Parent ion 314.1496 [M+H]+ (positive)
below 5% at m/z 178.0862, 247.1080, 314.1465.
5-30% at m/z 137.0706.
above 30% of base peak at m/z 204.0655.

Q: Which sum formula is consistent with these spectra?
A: C17H19N3O3
Q: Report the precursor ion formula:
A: C17H20N3O3+
Q: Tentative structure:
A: COc1cc2cc(C(=O)NCCn3cccc3)[nH]c2cc1OC
Q: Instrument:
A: Orbitrap ID-X
Q: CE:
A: NCE 20%
